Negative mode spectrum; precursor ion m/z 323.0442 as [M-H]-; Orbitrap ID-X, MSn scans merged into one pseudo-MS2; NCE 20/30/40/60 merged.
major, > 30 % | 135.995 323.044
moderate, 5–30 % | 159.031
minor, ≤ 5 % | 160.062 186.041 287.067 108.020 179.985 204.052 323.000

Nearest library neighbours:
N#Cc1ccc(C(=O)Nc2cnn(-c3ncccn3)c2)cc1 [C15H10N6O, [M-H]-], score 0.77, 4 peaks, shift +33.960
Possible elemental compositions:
C18H7F3N2O (+1.3 ppm), C15H9ClN6O (-3.6 ppm), C10H20ClF2O3PS (-3.9 ppm), C7H11Cl2FN10 (-4.5 ppm); 51 CHNOPSFCl formulas within 5 ppm
So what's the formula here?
C15H9ClN6O
Canonical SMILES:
N#Cc1ccc(Cl)c(C(=O)Nc2cnn(-c3ncccn3)c2)c1
What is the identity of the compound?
2-chloro-5-cyano-N-[1-(pyrimidin-2-yl)-1H-pyrazol-4-yl]benzamide
